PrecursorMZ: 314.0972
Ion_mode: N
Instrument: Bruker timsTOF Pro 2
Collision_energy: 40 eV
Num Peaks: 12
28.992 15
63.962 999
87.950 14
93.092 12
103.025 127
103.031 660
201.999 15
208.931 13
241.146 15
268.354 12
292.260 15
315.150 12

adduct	[M-H]-
candidate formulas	C10H16F3N3O5 (+0.9 ppm), C16H17N3O2S (+1.0 ppm), C12H17N3O7 (-6.9 ppm), C13H19Cl2N5 (+8.6 ppm); 47 CHNOPSFCl formulas within 10 ppm
formula	C16H17N3O2S
fragments	103.031 C6H3N2-; 63.962 O2S-
smiles	Cc1ccc(CS(=O)(=O)NCc2cncc(C#N)c2)cc1C
